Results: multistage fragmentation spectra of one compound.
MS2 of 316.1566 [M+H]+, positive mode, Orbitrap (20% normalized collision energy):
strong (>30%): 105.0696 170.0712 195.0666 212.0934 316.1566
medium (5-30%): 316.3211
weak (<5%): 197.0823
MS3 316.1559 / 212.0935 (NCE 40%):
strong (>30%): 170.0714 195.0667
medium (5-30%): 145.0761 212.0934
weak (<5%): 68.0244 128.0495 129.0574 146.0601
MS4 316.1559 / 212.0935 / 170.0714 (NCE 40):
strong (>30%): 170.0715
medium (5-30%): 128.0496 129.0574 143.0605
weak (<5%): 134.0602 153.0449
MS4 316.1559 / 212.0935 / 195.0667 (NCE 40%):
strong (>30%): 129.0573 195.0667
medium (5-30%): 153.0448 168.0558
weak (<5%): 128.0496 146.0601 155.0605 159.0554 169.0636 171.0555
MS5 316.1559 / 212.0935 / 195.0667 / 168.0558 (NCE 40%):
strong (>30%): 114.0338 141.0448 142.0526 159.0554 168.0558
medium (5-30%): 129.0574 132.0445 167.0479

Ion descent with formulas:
C19H18N5+, minus C8H8 gives C11H10N5+, minus CH2N2 gives C10H8N3+
C19H18N5+, minus C8H8 gives C11H10N5+, minus H3N gives C11H7N4+, minus CHN gives C10H6N3+
1. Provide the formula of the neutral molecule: C19H17N5
2. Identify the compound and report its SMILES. CC(N=C(NC#N)Nc1cccc2ncccc12)c1ccccc1
